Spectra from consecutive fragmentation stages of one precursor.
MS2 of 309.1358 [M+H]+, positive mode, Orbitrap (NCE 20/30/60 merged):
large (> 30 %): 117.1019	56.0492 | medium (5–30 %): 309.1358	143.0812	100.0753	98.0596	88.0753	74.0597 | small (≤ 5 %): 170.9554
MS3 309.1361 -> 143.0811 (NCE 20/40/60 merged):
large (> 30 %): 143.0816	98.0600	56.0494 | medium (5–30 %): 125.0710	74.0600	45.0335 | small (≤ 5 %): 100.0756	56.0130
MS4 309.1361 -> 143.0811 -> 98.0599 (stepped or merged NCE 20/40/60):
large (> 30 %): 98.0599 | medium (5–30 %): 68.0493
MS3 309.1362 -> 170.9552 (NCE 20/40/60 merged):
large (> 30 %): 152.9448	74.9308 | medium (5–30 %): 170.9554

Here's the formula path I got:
C14H18FN4O3+ -(C8H7FN2O)-> C6H11N2O2+ -(CH3NO)-> C5H8NO+
1. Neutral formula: C14H17FN4O3
2. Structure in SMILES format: NCC1CN(C(=O)NCc2noc3ccc(F)cc23)CCO1
